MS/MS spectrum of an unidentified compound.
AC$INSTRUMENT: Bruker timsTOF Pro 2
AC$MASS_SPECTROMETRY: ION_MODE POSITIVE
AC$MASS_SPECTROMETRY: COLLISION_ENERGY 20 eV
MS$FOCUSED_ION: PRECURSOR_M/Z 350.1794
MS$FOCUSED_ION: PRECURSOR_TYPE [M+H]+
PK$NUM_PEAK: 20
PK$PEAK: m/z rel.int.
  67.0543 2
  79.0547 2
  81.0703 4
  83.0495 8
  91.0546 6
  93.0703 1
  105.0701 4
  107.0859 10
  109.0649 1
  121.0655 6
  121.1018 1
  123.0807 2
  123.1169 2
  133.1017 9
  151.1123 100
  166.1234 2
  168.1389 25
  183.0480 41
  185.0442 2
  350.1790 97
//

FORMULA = C19H27NO3S
SMILES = CC(NC1C2CCOC2C12CCCC2)c1ccc(S(C)(=O)=O)cc1
